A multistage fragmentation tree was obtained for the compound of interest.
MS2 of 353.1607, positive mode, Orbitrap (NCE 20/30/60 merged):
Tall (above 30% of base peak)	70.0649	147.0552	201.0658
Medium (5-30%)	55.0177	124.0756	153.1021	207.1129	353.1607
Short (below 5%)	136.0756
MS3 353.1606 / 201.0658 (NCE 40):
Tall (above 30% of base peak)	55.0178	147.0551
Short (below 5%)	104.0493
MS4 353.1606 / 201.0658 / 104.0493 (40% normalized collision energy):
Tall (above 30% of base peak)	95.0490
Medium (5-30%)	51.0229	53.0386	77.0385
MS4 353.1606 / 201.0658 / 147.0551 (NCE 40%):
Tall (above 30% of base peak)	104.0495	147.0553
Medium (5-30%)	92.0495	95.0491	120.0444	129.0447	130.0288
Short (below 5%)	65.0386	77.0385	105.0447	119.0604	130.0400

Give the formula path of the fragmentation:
C19H21N4O3+, minus C8H12N2O gives C11H9N2O2+, minus C4H3NO2 gives C7H6N+
C19H21N4O3+, minus C8H12N2O gives C11H9N2O2+, minus C3H2O gives C8H7N2O+
Adduct	[M+H]+
Formula	C19H20N4O3
Smiles	Cc1cc(C2CCCN2C(=O)CCn2cnc3ccccc3c2=O)no1
Name	3-{3-[2-(5-methyl-1,2-oxazol-3-yl)pyrrolidin-1-yl]-3-oxopropyl}-3,4-dihydroquinazolin-4-one
